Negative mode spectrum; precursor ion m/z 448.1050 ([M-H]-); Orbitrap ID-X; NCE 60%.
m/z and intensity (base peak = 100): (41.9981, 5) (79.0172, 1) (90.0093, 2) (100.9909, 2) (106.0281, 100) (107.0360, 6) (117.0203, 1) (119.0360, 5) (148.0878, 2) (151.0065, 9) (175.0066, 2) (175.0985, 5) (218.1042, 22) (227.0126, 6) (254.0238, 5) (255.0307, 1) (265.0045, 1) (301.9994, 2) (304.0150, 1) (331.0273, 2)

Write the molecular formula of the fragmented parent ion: C19H20Cl2N7O2-
For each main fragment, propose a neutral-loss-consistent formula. 175.0985 C9H11N4-; 107.0360 C4H3N4-; 106.0281 C4H2N4-; 41.9981 CNO-
Which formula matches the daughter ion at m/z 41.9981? CNO-
Neutral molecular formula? C19H21Cl2N7O2
Can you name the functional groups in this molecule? amide, aniline nitrogen, benzene ring, pyrazole, pyrimidine, aryl chloride
Identify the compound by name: JAK/HDAC-IN-1
Structure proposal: O=C(CCCCCn1cc(Nc2ncc(Cl)c(Nc3ccc(Cl)cc3)n2)cn1)NO
